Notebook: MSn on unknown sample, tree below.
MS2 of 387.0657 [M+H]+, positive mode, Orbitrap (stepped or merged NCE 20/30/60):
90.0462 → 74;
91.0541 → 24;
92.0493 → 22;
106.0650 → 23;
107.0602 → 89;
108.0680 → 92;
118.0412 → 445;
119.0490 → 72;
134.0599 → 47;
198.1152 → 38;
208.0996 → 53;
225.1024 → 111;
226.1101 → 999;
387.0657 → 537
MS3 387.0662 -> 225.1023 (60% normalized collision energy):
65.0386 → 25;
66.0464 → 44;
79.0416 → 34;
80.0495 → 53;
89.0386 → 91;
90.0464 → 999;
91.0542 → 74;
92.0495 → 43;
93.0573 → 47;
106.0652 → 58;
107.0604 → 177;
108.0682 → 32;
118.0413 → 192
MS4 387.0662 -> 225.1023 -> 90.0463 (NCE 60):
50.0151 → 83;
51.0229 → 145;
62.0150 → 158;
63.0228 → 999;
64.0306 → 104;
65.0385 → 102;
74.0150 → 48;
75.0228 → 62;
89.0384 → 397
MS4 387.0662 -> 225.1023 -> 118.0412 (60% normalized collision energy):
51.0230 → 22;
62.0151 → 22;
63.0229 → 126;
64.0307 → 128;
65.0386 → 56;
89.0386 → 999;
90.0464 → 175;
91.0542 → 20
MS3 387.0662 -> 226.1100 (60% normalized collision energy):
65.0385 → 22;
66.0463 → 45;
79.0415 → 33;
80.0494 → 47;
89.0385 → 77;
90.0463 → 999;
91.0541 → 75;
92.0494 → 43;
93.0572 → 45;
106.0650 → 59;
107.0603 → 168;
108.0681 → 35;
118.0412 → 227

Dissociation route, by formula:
C20H17Cl2N2O2+ -(C6H4Cl2O)-> C14H13N2O+ -(C7H7N2O)-> C7H6+
C20H17Cl2N2O2+ -(C6H4Cl2O)-> C14H13N2O+ -(C6H7N2)-> C8H6O+
C20H17Cl2N2O2+ -(C6H3Cl2O)-> C14H14N2O+
1. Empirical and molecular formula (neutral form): C20H16Cl2N2O2
2. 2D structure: O=C(NCc1ccccn1)c1ccc(COc2cc(Cl)ccc2Cl)cc1
